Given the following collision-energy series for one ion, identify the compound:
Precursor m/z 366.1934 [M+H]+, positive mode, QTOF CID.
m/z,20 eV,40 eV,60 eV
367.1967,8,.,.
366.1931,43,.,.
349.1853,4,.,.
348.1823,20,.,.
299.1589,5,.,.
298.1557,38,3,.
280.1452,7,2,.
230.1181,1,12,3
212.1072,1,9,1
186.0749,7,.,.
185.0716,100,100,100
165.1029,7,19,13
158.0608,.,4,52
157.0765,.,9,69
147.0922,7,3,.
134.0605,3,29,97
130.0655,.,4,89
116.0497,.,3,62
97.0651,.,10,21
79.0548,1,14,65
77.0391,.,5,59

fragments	348.1823 C20H22N5O+, 298.1557 C17H20N3O2+, 230.1181 C14H16NO2+, 185.0716 C11H9N2O+, 165.1029 C9H13N2O+, 158.0608 C10H8NO+, 157.0765 C10H9N2+, 134.0605 C8H8NO+
formula	C20H23N5O2
smiles	O=C(NC1CC(Cn2cccn2)CC1O)c1ccccc1Cn1cccn1
